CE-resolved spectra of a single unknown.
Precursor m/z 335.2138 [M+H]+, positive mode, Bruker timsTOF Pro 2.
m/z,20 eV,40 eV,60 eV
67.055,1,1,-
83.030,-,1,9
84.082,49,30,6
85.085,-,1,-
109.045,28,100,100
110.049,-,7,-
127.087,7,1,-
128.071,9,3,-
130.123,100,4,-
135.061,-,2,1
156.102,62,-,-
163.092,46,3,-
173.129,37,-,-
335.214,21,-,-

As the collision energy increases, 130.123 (C7H16NO+) gives way to 109.045 (C7H6F+) as the dominant ion.
1. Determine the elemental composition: C19H27FN2O2
2. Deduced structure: CCOC1CCN(C(=O)NC(c2ccc(F)cc2)C2CCC2)CC1
